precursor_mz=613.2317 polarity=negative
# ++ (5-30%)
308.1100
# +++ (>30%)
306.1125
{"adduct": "[2M-H]-", "formula": "C14H18ClN5O", "instrument": "Bruker timsTOF Pro 2", "collision_energy": "20 eV", "ccs": "251.0"}
